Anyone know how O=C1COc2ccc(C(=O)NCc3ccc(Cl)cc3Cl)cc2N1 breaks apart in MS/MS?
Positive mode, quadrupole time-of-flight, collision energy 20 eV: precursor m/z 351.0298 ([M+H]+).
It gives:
150.056(90) (C8H8NO2+), 158.976(1000) (C7H5Cl2+), 176.034(718) (C9H6NO3+), 351.030(988) (C16H13Cl2N2O3+)
